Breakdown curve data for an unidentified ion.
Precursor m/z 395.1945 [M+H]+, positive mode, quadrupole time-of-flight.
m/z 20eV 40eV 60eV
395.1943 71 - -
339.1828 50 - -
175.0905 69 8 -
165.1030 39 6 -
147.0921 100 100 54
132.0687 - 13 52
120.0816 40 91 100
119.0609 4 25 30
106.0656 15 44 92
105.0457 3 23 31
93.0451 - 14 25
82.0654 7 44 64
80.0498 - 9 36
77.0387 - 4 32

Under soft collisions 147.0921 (C9H11N2+) leads; under hard collisions 120.0816 (C8H10N+) leads.
Identify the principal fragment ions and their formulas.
165.1030 C9H13N2O+; 147.0921 C9H11N2+; 132.0687 C8H8N2+; 120.0816 C8H10N+; 119.0609 C7H7N2+; 106.0656 C7H8N+; 105.0457 C6H5N2+; 93.0451 C5H5N2+
Assigned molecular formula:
C19H22N8O2
Inferred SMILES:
O=C(N)CCN(C(=O)C1CCN(c2ccc3nnnn3n2)CC1)c1ccccc1
